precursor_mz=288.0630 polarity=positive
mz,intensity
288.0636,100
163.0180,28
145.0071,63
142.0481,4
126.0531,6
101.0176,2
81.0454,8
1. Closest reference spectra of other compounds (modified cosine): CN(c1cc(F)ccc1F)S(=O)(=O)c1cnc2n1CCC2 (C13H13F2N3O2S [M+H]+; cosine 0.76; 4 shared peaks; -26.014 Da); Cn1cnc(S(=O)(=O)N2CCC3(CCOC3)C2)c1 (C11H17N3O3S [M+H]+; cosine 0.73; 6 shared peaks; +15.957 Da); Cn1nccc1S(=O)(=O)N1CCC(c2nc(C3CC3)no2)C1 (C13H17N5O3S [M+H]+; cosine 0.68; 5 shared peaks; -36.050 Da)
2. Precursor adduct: [M+H]+
3. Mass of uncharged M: 287.0551
4. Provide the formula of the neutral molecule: C8H12F3N3O3S
5. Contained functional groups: alcohol, sulfonamide, imidazole, trifluoromethyl
6. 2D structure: CN(CC(O)C(F)(F)F)S(=O)(=O)c1cn(C)cn1
7. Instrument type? Bruker timsTOF Pro 2
8. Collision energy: 20/40/60 eV combined
9. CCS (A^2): 152.0
